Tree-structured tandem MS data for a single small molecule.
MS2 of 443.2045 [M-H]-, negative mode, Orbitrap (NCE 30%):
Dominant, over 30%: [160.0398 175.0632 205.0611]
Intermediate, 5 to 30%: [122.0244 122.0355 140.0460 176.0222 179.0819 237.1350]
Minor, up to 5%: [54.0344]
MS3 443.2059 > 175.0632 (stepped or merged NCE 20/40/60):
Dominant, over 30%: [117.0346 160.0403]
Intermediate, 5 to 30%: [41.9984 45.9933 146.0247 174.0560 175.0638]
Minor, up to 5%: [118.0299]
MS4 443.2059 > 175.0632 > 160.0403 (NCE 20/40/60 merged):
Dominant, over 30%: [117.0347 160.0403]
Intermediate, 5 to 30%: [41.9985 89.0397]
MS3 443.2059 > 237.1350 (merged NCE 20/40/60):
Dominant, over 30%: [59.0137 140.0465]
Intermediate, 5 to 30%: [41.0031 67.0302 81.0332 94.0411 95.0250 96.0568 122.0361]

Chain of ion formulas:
C21H27N6O5- -(C13H20N2O4)-> C8H7N4O- -(CH3)-> C7H4N4O-
C21H27N6O5- -(C10H10N2O3)-> C11H17N4O2-
formula: C21H28N6O5
smiles: CCC(NC(=O)Nc1cnn(CC(=O)N2CC(C)OC(C)C2)c1)c1cccc([N+](=O)[O-])c1
